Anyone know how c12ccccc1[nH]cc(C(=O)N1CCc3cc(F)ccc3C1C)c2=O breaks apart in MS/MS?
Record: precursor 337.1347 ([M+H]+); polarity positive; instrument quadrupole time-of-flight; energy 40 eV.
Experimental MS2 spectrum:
109.046; 4 [C7H6F+]
116.050; 5 [C8H6N+]
128.051; 2
144.045; 7
149.077; 20 [C10H10F+]
166.104; 16 [C10H13FN+]
172.040; 100 [C10H6NO2+]
Ion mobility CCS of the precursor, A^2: 179.4
